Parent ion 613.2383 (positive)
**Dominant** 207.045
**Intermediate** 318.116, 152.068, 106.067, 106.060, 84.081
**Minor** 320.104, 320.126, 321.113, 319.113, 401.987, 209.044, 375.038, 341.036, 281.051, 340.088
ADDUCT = [2M+Na]+
FORMULA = C15H21NO3S
GROUPS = carboxylic acid, amide, piperidine, thiophene
SMILES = Cc1ccc(CCCC(=O)N2CCCCC2C(=O)O)s1
INSTRUMENT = Bruker timsTOF Pro 2
COLLISION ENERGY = 60 eV
CCS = 291.6
